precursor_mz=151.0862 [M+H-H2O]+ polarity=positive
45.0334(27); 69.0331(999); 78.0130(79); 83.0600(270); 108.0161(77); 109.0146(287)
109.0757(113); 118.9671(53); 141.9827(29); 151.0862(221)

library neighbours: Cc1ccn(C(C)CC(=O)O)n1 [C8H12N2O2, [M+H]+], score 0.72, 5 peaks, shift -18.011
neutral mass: 168.0899
candidate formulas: C8H12N2O2 (-2.3 ppm)
formula: C8H12N2O2
name: 2-Methyl-3-(3-methyl-pyrazol-1-yl)-propionic acid
smiles: Cc1ccn(CC(C)C(=O)O)n1
instrument: Orbitrap ID-X
collision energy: NCE 20%
